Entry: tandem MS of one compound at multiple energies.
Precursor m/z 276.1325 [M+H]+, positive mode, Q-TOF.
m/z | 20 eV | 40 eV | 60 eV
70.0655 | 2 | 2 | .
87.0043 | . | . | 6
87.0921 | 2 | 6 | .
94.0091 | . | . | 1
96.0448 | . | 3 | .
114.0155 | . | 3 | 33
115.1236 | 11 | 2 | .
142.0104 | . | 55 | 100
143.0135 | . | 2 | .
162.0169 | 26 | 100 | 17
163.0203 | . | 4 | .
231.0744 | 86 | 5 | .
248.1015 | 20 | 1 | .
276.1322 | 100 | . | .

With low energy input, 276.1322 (C12H17F3N3O+) is the prominent product ion; with high energy input, 142.0104 (C6H2F2NO+) is.
Peak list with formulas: 248.1015 C10H13F3N3O+; 231.0744 C10H10F3N2O+; 162.0169 C6H3F3NO+; 142.0104 C6H2F2NO+; 115.1236 C6H15N2+; 114.0155 C5H2F2N+. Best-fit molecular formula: C12H16F3N3O. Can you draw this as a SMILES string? CN(C)C1CCN(C(=O)c2c[nH]c(C(F)(F)F)c2)C1.
